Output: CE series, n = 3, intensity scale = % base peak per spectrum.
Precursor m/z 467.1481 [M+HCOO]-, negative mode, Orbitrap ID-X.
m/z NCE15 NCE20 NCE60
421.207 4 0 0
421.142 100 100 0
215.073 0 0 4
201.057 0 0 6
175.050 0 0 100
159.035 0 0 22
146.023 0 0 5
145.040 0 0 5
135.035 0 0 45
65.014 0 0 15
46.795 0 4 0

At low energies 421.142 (C21H18FN6O3-) dominates the spectrum; 175.050 (C7H5N5O-) does so at high energies.
formula: C21H19FN6O3
smiles: c12cnn(-c3ccc(F)cc3)c1nc(NCc1ccc3c(c1)OCO3)nc2NCCO
